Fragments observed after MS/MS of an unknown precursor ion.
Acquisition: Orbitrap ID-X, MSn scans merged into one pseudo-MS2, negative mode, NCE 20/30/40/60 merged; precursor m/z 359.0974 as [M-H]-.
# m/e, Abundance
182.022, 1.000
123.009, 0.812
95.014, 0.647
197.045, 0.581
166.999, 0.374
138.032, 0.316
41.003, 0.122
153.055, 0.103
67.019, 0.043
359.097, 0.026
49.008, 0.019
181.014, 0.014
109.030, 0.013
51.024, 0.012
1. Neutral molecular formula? C15H20O10
2. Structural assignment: C1(O)C(Oc2c(OC)cc(C(=O)O)cc2OC)OC(CO)C(O)C1O
3. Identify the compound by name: Glucosyringic acid
